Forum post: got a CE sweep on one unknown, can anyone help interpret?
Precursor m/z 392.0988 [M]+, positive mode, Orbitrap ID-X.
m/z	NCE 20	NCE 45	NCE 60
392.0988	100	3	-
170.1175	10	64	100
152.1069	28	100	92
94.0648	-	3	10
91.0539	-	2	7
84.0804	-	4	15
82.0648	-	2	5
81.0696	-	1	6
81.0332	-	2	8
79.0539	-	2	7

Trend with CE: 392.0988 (C19H22NO4S2+) dominant early, 170.1175 (C9H16NO2+) dominant late.
1. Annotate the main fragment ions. 170.1175 C9H16NO2+; 152.1069 C9H14NO+; 84.0804 C5H10N+
2. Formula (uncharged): C19H22NO4S2+
3. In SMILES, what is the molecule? C[N+]1(C)C2CC(OC(=O)C(O)(c3cccs3)c3cccs3)CC1C1OC12
4. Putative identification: Tiotropium
